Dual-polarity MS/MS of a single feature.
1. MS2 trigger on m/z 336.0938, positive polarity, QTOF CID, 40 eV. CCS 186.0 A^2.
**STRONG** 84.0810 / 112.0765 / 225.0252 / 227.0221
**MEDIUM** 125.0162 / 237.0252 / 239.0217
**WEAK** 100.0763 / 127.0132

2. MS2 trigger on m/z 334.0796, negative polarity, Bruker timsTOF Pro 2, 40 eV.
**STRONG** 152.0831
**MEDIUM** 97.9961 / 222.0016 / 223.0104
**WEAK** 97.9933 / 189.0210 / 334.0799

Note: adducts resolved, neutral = 335.0865 from 336.0938 as [M+H]+; 335.0869 from 334.0796 as [M-H]-.
Which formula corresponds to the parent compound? C16H18ClN3OS. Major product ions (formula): from the [M+H]+ precursor, 237.0252 C11H10ClN2S+, 225.0252 C10H10ClN2S+, 125.0162 C5H5N2S+, 112.0765 C6H10NO+, 84.0810 C5H10N+. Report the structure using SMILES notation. O=C(Nc1ncc(Cc2cccc(Cl)c2)s1)C1CCCNC1.
